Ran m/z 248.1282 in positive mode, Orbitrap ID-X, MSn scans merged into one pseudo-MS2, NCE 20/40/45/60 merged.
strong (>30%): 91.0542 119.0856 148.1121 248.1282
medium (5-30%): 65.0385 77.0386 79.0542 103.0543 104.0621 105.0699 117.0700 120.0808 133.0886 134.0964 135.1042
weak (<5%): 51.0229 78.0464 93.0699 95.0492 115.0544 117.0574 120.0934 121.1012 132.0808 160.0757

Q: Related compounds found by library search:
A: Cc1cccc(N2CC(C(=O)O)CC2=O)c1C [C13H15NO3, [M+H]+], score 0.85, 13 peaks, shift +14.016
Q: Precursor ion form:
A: [M+H]+
Q: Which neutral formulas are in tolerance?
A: C14H17NO3 (+0.3 ppm), C12H19F2NS (+1.2 ppm), C9H18ClN5O (+3.8 ppm), C11H18FNO4 (-4.3 ppm), C8H18N5O2P (+4.5 ppm); 6 CHNOPSFCl formulas within 5 ppm
Q: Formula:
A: C14H17NO3
Q: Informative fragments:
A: 77.0386 = phenyl
Q: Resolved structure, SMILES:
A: Cc1cc(C)c(N2CC(C(=O)O)CC2=O)c(C)c1
